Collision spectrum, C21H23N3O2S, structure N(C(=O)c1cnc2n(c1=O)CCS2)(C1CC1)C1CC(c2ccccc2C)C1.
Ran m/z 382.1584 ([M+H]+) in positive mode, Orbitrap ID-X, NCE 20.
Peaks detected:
- 145.1012 → 54
- 181.0069 → 7
- 199.0172 → 100
- 238.0647 → 22
- 382.1584 → 6
